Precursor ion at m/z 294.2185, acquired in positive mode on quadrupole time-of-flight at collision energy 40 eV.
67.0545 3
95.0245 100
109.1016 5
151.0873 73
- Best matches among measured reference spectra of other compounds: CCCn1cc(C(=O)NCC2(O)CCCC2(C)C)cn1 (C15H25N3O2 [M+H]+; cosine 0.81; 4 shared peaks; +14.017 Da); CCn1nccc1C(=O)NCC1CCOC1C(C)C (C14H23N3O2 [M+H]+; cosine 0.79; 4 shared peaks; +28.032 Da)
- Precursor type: [M+H]+
- Candidate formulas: C16H27N3O2 (+3.1 ppm), C15H32ClNO2 (-3.2 ppm), C11H25F2N7 (-9.3 ppm); 9 CHNOPSFCl formulas within 10 ppm
- Proposed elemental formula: C16H27N3O2
- Major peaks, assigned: 151.0873 C8H11N2O+, 109.1016 C8H13+, 95.0245 C4H3N2O+
- Structure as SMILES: CC(C)Cn1cc(C(=O)NCC2CCCC(C)(C)O2)cn1
